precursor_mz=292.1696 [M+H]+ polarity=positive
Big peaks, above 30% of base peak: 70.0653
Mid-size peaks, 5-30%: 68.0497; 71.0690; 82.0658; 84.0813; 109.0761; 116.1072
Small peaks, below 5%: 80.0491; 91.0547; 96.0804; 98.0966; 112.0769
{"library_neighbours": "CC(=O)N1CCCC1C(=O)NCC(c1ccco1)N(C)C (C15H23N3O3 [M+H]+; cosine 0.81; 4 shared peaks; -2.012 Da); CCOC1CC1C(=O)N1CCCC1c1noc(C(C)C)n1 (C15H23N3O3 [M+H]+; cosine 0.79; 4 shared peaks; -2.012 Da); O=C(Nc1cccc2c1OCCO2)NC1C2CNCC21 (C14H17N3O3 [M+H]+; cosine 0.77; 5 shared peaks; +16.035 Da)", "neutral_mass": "291.1617", "formula": "C12H25N3O3S", "smiles": "C1CCC(CNC)N1S(=O)(=O)N1CC(C)OCC1C", "instrument": "Bruker timsTOF Pro 2", "collision_energy": "60 eV", "ccs": "167.1"}
